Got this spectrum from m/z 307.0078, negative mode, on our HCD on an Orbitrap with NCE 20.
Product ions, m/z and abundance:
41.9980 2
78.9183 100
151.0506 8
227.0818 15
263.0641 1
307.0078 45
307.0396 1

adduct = [M-H]-
neutral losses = BrH (hydrogen bromide) to 227.0818
formula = C13H13BrN2O2
smiles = O=C1C=C(NNC(=O)c2ccccc2Br)CCC1
